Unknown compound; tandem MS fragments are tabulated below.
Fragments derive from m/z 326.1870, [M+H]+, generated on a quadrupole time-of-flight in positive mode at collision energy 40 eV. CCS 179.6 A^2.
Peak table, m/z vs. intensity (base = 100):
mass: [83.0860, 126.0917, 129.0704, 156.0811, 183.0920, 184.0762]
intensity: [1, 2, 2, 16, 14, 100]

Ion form [M+H]+; neutral M computed as 326.1870 - 1.0073 = 325.1797.
Of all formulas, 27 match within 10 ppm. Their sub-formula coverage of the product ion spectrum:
C10H25FN7O2P +1.8 ppm, 100%
C19H23N3O2 +2.1 ppm, 100%
C9H21F2N9O2 +3.4 ppm, 100%
C14H21F2N7 -9.0 ppm, 90%
Rather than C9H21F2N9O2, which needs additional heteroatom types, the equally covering C19H23N3O2 is selected (+2.1 ppm, RDBE 10).
Peak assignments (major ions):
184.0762 C12H10NO+, loss of C7H14N2O
183.0920 C12H11N2+, loss of C7H13NO2
156.0811 C11H10N+, loss of C8H14N2O2
The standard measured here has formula C19H23N3O2 and structure Cc1cc(C(=O)NC2CCC(C(N)=O)CC2)c2nccc(C)c2c1.
